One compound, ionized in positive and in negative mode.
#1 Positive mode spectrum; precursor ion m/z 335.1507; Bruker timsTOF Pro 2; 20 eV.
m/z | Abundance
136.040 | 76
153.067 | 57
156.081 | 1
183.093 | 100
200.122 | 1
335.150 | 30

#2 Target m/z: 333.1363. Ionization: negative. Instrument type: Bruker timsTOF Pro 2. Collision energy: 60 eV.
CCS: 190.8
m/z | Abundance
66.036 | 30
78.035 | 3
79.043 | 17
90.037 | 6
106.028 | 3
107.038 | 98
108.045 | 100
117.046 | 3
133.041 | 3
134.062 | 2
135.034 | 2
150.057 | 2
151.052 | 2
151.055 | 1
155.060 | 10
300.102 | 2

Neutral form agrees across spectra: 334.1434 from 335.1507 as [M+H]+; 334.1436 from 333.1363 as [M-H]-.
- What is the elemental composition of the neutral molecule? C19H18N4O2
- Main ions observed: from the [M+H]+ precursor, 183.093 C12H11N2+, 153.067 C7H9N2O2+, 136.040 C7H6NO2+
- Inferred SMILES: c1(C(=O)NC(C)c2ccc(-c3cncnc3)cc2)ccc(C)[nH]c1=O
- Chemical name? 6-methyl-2-oxo-N-{1-[4-(pyrimidin-5-yl)phenyl]ethyl}-1,2-dihydropyridine-3-carboxamide
